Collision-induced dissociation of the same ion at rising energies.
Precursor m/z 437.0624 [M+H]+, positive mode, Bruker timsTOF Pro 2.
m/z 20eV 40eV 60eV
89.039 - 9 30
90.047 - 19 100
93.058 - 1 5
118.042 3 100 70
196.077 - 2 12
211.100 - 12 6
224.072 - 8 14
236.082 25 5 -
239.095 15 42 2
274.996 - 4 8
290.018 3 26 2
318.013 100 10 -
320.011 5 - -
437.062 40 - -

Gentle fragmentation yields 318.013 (C15H13BrNO2+) as the main ion, while stronger fragmentation makes 90.047 (C7H6+) the main ion.
1. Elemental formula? C21H17BrN4O2
2. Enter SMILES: COc1ccc(Br)cc1NC(=O)c1ccc(Cn2nnc3ccccc32)cc1
